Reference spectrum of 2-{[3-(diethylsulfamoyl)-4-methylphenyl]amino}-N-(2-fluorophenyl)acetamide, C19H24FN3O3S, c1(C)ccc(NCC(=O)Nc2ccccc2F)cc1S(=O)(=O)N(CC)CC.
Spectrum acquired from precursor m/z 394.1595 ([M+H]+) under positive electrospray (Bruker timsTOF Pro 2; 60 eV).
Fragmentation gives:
74.0965:12 (C4H12N+)
77.0385:14 (C6H5+)
89.0384:20 (C7H5+)
90.0462:27
91.0541:69 (C7H7+)
93.0693:9 (C7H9+)
110.0526:10
117.0576:27 (C8H7N+)
118.0654:97 (C8H8N+)
119.0730:100 (C8H9N+)
120.0804:37 (C8H10N+)
124.0562:9 (C7H7FN+)
134.0607:34
182.0273:17 (C8H8NO2S+)
185.0649:9
201.0957:19
Collision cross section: 181.4
